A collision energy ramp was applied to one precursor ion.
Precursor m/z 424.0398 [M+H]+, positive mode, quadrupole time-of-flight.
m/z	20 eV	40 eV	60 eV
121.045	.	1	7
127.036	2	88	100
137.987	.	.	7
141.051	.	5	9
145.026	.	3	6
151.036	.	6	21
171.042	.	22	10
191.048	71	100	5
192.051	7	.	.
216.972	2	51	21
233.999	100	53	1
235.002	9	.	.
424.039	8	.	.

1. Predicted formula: C17H14ClF4NO3S
2. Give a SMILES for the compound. c1(S(C)(=O)=O)ccc(Cl)c(C(=O)NC(C)(c2ccc(F)cc2)C(F)(F)F)c1
